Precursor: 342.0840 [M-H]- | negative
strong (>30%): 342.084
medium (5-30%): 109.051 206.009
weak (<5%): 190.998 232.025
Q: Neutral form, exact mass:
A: 343.0915
Q: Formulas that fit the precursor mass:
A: C13H15F2N5O2S (-0.5 ppm), C11H18FNO10 (-0.6 ppm), C21H11F2N3 (-2.4 ppm), C16H14FN5OS (+2.8 ppm); 38 CHNOPSFCl formulas within 5 ppm
Q: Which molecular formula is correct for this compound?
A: C13H15F2N5O2S
Q: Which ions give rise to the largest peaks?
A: 206.009 C7H6F2NO2S-, 109.051 C4H5N4-
Q: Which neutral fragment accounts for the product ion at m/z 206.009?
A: C6H8N4
Q: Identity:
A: 1-[3-(difluoromethyl)benzenesulfonyl]-4-(1H-1,2,4-triazol-3-yl)piperazine
Q: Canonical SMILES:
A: C1CN(S(=O)(=O)c2cccc(C(F)F)c2)CCN1c1ncn[nH]1
Q: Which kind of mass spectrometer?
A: Orbitrap ID-X
Q: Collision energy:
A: NCE 20%
